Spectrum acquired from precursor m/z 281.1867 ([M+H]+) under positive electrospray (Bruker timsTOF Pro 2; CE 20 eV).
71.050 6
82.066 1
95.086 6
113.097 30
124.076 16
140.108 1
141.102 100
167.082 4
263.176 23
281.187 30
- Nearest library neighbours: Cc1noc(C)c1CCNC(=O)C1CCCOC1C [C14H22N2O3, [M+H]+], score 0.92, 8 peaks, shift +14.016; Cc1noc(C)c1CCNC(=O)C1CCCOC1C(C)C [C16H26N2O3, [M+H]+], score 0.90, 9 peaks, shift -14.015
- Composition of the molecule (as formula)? C15H24N2O3
- Main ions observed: 263.176 C15H23N2O2+, 167.082 C8H11N2O2+, 141.102 C7H13N2O+, 124.076 C7H10NO+, 113.097 C7H13O+, 95.086 C7H11+, 71.050 C4H7O+
- Which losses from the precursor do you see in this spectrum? H2O (water) to 263.176
- Number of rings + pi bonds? 5
- Suggested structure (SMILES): CCC1OCCCC1C(=O)NCCc1c(C)noc1C
